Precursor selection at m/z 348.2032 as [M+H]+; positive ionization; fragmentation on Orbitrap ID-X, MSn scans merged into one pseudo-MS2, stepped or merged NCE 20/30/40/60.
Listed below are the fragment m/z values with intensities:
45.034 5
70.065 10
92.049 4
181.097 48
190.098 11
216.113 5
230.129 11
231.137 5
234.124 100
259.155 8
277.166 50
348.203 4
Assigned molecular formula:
C17H25N5O3
Parent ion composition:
C17H26N5O3+
What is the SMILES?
CCNC(=O)N1CCN(C(=O)c2cc(N3CCOCC3)ccn2)CC1
